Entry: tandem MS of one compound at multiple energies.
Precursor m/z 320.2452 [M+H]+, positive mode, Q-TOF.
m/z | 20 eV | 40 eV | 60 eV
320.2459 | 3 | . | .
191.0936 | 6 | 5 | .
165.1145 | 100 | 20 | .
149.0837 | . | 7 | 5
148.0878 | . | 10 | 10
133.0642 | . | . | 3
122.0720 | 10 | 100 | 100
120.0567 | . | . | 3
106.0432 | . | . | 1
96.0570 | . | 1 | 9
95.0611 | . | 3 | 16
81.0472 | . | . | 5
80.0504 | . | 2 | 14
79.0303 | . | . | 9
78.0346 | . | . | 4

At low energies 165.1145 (C8H13N4+) dominates the spectrum; 122.0720 (C6H8N3+) does so at high energies.
- Candidate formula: C17H29N5O
- SMILES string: C(=O)(NCC(C(C)C)C(C)C)N1CCN(c2ncccn2)CC1
